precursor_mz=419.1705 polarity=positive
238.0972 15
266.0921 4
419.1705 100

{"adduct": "[M+H]+", "neutral_mass": "418.1641", "formula": "C23H22N4O4", "smiles": "COc1ccc(OC)c(NC(=O)Cn2c(=O)n(-c3ccc(C)cc3)c3ncccc32)c1", "name": "N-(2,5-DIMETHOXYPHENYL)-2-[3-(4-METHYLPHENYL)-2-OXO-1H,2H,3H-IMIDAZO[4,5-B]PYRIDIN-1-YL]ACETAMIDE", "instrument": "Orbitrap ID-X", "collision_energy": "20% (normalized)"}
